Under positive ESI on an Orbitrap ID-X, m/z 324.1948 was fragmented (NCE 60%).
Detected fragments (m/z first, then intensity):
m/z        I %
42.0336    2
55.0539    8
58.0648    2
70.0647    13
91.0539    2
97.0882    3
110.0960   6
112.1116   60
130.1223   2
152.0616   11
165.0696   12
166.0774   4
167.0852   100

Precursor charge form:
[M+H]+
Monoisotopic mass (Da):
323.1885
Which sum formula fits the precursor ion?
C21H26NO2+
Name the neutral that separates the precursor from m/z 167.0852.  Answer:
C8H15NO2
Informative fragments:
70.0647 = pyrrolinium (proline/pyrrolidine immonium)
Give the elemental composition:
C21H25NO2
List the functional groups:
ester; tertiary amine; benzene ring; pyrrolidine
Which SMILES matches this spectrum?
CC(CN1CCCC1)OC(=O)C(c1ccccc1)c1ccccc1
